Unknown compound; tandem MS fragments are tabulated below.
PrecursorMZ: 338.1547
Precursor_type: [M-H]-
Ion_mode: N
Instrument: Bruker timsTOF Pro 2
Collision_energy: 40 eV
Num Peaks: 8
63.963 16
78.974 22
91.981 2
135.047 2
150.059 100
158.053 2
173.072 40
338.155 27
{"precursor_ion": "C16H24N3O3S-", "fragments": "173.072 C10H9N2O-; 150.059 C5H12NO2S-; 78.974 HNO2S-; 63.963 O2S-", "formula": "C16H25N3O3S", "rdbe": "6", "groups": "lactam, sulfonamide, pyridine", "smiles": "CN1C(=O)CC(CNS(=O)(=O)CC(C)(C)C)C1c1cccnc1"}
